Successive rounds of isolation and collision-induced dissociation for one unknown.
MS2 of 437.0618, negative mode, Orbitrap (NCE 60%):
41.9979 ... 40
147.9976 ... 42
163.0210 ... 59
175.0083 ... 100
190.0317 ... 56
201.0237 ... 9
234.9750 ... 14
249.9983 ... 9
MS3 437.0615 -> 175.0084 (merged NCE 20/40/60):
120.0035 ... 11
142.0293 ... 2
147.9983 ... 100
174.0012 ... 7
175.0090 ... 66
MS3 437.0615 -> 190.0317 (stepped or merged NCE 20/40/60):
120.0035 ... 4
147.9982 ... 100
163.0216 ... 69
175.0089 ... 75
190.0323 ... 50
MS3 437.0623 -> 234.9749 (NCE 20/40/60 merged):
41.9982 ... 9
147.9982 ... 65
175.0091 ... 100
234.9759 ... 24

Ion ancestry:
C22H17N2O4S2- -(C12H9NO3S)-> C10H8NOS-
C22H17N2O4S2- -(C12H12NO2)-> C10H5NO2S2-
adduct: [M-H]-
formula: C22H18N2O4S2
smiles: COc1ccc(C2c3sc(=O)[nH]c3SC3C(=O)N(c4ccc(C)cc4)C(=O)C32)cc1
